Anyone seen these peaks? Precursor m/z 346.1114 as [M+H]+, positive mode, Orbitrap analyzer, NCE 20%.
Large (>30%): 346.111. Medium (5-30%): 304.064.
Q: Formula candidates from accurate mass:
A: C11H25ClN3O3PS (-0.4 ppm), C18H17ClFN3O (-0.9 ppm), C12H18F3NO7 (+1.7 ppm); 36 CHNOPSFCl formulas within 5 ppm
Q: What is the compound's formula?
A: C18H17ClFN3O
Q: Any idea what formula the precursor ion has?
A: C18H18ClFN3O+
Q: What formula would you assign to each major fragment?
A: 304.064 C15H12ClFN3O+
Q: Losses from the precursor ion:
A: C3H6 (propene) to 304.064
Q: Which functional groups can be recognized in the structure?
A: amide, benzene ring, imidazole, aryl fluoride, aryl chloride
Q: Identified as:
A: 2-CHLORO-6-FLUORO-N-{[1-(PROPAN-2-YL)-1H-1,3-BENZODIAZOL-5-YL]METHYL}BENZAMIDE
Q: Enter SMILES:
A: CC(C)n1cnc2cc(CNC(=O)c3c(F)cccc3Cl)ccc21
